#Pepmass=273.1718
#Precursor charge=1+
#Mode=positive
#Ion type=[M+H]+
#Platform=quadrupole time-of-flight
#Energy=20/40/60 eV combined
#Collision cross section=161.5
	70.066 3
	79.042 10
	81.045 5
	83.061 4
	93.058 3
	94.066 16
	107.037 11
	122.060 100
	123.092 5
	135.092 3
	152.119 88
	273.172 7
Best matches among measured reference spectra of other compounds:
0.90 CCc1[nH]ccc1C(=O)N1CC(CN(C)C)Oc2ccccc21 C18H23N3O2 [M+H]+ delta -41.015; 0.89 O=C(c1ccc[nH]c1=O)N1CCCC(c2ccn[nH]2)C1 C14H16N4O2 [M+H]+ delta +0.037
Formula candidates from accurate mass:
C7H22ClFN8 (+1.9 ppm), C15H20N4O (+3.0 ppm), C14H25ClN2O (-3.7 ppm), C15H28S2 (+4.7 ppm); 11 CHNOPSFCl formulas within 10 ppm
Molecular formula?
C15H20N4O
What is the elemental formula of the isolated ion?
C15H21N4O+
Sum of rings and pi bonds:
8
Predicted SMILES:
CCc1[nH]ccc1C(=O)N1CCCC(c2ccn[nH]2)C1
Known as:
1-(2-ethyl-1H-pyrrole-3-carbonyl)-3-(1H-pyrazol-5-yl)piperidine
